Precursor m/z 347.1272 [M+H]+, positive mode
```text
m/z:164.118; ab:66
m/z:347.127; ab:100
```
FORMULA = C17H19ClN4O2
SMILES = COc1cc(NC(=O)N2CCN(c3ccncc3)CC2)ccc1Cl
INSTRUMENT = Orbitrap ID-X
COLLISION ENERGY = NCE 20%
